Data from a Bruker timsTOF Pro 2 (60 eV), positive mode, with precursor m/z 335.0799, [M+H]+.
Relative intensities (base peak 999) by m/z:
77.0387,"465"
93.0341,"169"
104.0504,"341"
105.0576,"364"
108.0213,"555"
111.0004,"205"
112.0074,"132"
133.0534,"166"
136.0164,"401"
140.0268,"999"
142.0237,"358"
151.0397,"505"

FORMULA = C16H15ClN2O4
SMILES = c1(OC)cccc(C(N)=O)c1OCC(=O)Nc1cccc(Cl)c1
NAME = 2-{[(3-chlorophenyl)carbamoyl]methoxy}-3-methoxybenzamide
